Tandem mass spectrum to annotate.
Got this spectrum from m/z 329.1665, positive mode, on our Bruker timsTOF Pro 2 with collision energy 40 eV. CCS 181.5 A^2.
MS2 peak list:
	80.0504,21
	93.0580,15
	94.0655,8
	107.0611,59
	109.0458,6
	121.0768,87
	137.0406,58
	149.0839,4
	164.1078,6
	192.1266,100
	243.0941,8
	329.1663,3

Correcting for [M+H]+, the parent compound comes out at 329.1665 - 1.0073 = 328.1592 Da.
Against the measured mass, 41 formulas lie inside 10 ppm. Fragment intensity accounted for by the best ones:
C19H21FN2O2 +1.6 ppm, 100%
C16H22F2N2O3 -1.9 ppm, 98%
C22H20N2O +5.1 ppm, 98%
C12H18F2N8O +6.3 ppm, 100%
C16H25FN2O2S -8.7 ppm, 98%
Fragment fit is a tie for C19H21FN2O2 and C12H18F2N8O. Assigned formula C19H21FN2O2 (+1.6 ppm, RDBE 10).
Can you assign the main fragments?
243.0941 C14H12FN2O+, loss of C5H10O
149.0839 C9H11NO+, loss of C10H11FNO
137.0406 C8H6FO+, loss of C11H16N2O
109.0458 C7H6F+, loss of C12H16N2O2; fluorobenzyl
94.0655 C6H8N+, loss of C13H14FNO2
Product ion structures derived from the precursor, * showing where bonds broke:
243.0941 *N(Cc1ccncc1)C(=O)c1ccc(C)cc1F
137.0406 *C(=O)c1ccc(C)cc1F
109.0458 *c1ccc(C)cc1F
94.0655 *Cc1ccncc1
The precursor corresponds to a C19H21FN2O2 species with structure Cc1ccc(C(=O)N(Cc2ccncc2)CC2CCCO2)c(F)c1.
